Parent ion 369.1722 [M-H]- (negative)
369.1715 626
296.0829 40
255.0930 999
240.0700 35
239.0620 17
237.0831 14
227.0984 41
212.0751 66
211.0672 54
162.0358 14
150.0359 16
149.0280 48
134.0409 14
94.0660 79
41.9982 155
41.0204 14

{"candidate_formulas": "C16H32Cl2N2O3 (+1.3 ppm), C15H26N6O3S (+2.1 ppm), C13H28F2N6S2 (+2.7 ppm), C20H23FN4O2 (-2.8 ppm), C22H26O5 (+3.9 ppm); 34 CHNOPSFCl formulas within 5 ppm", "formula": "C20H23FN4O2", "fragments": "212.0751 C13H9FN2-; 94.0660 C6H8N-; 41.9982 CNO-", "class": "Indoles and derivatives / Indolines", "smiles": "O=C(NCCNCC)c1c(C)[nH]c(C=C2C(=O)Nc3ccc(F)cc32)c1C", "name": "N-Desethyl Sunitinib", "instrument": "Orbitrap ID-X, MSn scans merged into one pseudo-MS2", "collision_energy": "stepped or merged NCE 20/40/45/60"}
